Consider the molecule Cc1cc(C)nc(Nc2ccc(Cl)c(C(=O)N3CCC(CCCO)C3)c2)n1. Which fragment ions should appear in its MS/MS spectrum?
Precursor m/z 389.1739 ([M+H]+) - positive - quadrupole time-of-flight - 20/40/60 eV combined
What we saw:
# Major (above 30% of base peak)
389.175 [C20H26ClN4O2+], 260.059 [C13H11ClN3O+], 232.064 [C12H11ClN3+]
# Moderate (5-30%)
197.096, 217.041 [C13H10ClO+], 196.088 [C12H10N3+], 224.083 [C13H10N3O+]
# Minor (below 5%)
192.033, 231.057 [C14H12ClO+]
